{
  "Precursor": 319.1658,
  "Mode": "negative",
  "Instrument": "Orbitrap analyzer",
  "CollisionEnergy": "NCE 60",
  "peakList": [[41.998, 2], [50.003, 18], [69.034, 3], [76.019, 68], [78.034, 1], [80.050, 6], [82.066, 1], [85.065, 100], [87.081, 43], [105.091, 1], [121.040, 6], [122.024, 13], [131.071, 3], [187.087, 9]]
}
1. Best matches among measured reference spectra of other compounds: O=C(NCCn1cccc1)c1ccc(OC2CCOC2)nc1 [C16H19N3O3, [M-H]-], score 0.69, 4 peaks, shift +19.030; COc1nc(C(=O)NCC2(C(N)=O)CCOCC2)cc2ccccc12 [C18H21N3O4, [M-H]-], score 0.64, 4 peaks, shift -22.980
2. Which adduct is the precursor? [M-H]-
3. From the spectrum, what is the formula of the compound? C17H24N2O4
4. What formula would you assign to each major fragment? 87.081 C5H11O-; 85.065 C5H9O-; 76.019 C5H2N-
5. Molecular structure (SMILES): OC(=O)c1ccc(C(=O)N2CCC(OCCC(C)C)CC2)nc1
